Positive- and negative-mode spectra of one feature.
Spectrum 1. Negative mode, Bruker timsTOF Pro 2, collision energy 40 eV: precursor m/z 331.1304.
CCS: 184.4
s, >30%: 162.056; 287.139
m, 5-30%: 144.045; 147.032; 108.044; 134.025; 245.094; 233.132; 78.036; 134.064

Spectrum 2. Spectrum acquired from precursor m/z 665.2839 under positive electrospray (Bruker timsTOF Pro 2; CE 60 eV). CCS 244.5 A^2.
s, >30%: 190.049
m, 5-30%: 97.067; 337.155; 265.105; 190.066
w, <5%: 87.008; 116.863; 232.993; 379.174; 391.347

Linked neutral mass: 332.1377 from 331.1304 as [M-H]-, 332.1383 from 665.2839 as [2M+H]+
Q: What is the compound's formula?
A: C17H20N2O5
Q: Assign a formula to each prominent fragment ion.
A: from the [2M+H]+ precursor, 190.049 C10H8NO3+
Q: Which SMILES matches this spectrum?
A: CC1Oc2c(cccc2C(=O)N2CC(C(=O)O)CCC2C)NC1=O
